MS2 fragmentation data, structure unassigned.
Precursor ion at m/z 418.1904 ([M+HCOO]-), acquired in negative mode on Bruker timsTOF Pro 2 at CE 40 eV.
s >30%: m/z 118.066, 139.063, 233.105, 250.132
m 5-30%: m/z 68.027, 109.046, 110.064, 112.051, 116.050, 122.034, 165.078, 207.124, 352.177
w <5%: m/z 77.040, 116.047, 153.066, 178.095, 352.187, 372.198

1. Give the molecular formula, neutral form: C19H24FN5O2
2. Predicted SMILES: C(CNC(=O)C1CCN(C(=O)C(C)n2cncn2)CC1)c1ccccc1F
